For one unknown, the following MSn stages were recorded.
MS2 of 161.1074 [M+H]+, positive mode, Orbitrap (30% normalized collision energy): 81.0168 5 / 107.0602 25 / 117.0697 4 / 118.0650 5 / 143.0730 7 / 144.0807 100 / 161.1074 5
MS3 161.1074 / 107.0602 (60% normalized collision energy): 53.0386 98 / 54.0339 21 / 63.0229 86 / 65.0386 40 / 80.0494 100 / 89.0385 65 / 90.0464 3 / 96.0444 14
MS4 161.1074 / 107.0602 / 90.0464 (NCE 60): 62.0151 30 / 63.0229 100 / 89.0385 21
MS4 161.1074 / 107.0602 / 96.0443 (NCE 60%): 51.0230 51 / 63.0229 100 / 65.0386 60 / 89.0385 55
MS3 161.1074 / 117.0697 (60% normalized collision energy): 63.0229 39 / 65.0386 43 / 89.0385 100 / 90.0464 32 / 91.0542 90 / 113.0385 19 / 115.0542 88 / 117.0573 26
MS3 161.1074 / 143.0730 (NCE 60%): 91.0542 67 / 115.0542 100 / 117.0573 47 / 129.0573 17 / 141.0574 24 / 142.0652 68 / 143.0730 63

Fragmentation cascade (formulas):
C10H13N2+, minus C4H6 gives C6H7N2+
C10H13N2+, minus CH4N2 gives C9H9+
C10H13N2+, minus H4N gives C10H9N+
FORMULA	C10H12N2
CLASS	Organonitrogen compounds / Amines
SMILES	C1=CCC(c2cccnc2)NC1
NAME	Anatabine
MAIN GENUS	Nicotiana
